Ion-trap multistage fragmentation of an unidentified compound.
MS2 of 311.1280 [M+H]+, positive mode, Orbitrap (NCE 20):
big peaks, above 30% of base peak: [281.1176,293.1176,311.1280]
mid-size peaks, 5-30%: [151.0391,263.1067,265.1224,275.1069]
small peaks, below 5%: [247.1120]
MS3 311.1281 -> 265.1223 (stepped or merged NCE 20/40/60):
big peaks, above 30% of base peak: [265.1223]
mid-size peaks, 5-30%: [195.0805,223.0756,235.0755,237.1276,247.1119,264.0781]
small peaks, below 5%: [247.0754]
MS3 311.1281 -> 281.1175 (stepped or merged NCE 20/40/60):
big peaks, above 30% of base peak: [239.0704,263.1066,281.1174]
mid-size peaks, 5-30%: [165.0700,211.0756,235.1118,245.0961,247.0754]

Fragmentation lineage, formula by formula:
C19H19O4+ -(CH2O2)-> C18H17O2+
C19H19O4+ -(CH2O)-> C18H17O3+
formula: C19H18O4
smiles: CC1Cc2ccc3c(c2C(O)C1)C(=O)c1cccc(O)c1C3O
